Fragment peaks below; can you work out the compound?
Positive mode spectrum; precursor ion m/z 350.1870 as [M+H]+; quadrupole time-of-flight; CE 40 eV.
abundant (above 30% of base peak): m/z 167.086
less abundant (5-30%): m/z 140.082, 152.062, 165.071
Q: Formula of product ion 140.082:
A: C6H10N3O+
Q: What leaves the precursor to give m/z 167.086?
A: C8H13N3O2
Q: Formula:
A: C21H23N3O2
Q: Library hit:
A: N-[1-(2-methoxyethyl)-1H-pyrazol-4-yl]-3,3-diphenylpropanamide
Q: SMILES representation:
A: COCCn1cc(NC(=O)CC(c2ccccc2)c2ccccc2)cn1
